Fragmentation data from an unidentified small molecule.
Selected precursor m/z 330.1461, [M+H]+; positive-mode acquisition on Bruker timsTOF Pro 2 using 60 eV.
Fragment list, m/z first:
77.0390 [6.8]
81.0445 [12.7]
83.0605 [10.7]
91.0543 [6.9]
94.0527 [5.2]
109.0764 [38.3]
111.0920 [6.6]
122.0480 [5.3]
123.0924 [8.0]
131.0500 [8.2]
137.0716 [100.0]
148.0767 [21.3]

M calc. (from [M+H]+): 330.1461 - 1.0073 = 329.1388 Da
Candidates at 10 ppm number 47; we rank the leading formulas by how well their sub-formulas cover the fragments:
C14H20FN3O5 +0.4 ppm, 100%
C10H19N9O2S +1.8 ppm, 100%
C17H19N3O4 +3.9 ppm, 100%
C17H20ClN5 -5.8 ppm, 100%
Fragments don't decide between C17H19N3O4 and C17H20ClN5 here. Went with C17H19N3O4 (+3.9 ppm, RDBE 10).
Fragment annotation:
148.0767 C9H10NO+, loss of C8H10N2O3
137.0716 C7H9N2O+, loss of C10H11NO3
109.0764 C6H9N2+, loss of C11H11NO4
83.0605 C4H7N2+, loss of C13H13NO4
81.0445 C4H5N2+, loss of C13H15NO4
Our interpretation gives 4-(3-ethyl-1-methyl-1H-pyrazole-5-carbonyl)-2,3,4,5-tetrahydro-1,4-benzoxazepine-5-carboxylic acid (C17H19N3O4): CCc1cc(C(=O)N2CCOc3ccccc3C2C(=O)O)n(C)n1
